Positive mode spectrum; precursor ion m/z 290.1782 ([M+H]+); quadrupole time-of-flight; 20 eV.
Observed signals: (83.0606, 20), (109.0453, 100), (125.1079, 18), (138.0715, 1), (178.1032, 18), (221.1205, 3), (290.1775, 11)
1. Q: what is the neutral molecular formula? C15H20FN5
2. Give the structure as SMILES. CCCn1nnnc1CN(Cc1ccc(F)cc1)C1CC1
